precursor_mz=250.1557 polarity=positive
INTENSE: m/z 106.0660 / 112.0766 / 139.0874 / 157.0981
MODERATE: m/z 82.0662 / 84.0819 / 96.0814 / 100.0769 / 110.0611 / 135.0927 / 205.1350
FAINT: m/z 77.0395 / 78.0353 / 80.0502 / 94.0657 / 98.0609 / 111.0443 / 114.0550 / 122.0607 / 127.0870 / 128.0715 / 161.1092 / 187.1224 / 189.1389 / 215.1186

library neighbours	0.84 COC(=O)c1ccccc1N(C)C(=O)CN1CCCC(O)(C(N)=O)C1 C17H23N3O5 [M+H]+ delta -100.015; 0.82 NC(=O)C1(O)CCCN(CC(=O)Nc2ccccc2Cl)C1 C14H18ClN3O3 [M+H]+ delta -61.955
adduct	[M+H]+
formula	C13H19N3O2
fragments	157.0981 C7H13N2O2+, 139.0874 C7H11N2O+, 112.0766 C6H10NO+, 106.0660 C7H8N+, 82.0662 C5H8N+
groups	amide, alcohol, tertiary amine, pyridine, piperidine
smiles	NC(=O)C1(O)CCCN(CCc2ccncc2)C1
instrument	Bruker timsTOF Pro 2
collision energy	40 eV
ccs	155.8
